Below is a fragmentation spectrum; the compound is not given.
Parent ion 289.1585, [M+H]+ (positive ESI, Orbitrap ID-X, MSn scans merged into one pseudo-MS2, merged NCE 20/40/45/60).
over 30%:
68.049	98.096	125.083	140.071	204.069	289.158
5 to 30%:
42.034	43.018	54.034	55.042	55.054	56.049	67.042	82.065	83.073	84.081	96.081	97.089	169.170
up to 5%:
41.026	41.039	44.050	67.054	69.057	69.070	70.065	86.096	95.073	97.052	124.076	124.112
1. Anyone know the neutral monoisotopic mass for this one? 288.1508
2. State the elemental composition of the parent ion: C13H25N2O3S+
3. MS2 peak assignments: 204.069 C8H14NO3S+, 125.083 C7H11NO+, 68.049 C4H6N+
4. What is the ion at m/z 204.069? C8H14NO3S+
5. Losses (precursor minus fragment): C5H11N (piperidine) to 204.069
6. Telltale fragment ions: 84.081 = tetrahydropyridinium (piperidine type)
7. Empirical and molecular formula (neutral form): C13H24N2O3S
8. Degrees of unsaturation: 3
9. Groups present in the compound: amide, sulfone, tertiary amine, piperidine, pyrrolidine
10. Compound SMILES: CS(=O)(=O)CC(=O)N1CCCC1CN1CCCCC1
